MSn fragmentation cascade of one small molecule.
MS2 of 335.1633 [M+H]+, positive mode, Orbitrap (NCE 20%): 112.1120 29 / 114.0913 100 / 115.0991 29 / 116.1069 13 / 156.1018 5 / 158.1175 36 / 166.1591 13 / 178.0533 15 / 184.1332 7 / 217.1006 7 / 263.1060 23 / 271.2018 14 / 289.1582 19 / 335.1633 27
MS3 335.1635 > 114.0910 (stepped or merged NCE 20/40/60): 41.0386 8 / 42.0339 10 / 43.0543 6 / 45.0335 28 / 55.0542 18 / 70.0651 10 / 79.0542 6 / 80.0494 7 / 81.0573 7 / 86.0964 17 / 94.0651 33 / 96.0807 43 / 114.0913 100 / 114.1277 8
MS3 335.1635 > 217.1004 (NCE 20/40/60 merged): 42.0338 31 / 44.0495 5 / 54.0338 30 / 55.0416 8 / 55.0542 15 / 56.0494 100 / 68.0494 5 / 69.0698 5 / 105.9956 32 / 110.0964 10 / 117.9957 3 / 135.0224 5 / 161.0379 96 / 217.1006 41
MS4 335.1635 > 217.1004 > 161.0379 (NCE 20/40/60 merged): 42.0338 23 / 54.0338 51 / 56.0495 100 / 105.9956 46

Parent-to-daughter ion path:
C14H27N2O5S+ -(C8H15NO4S)-> C6H12NO+
C14H27N2O5S+ -(C5H10O3)-> C9H17N2O2S+ -(C4H8)-> C5H9N2O2S+
{"formula": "C14H26N2O5S", "smiles": "CC1(C)CCN(S(=O)(=O)N2CCOC(C)(C)C2)C(C(=O)O)C1"}
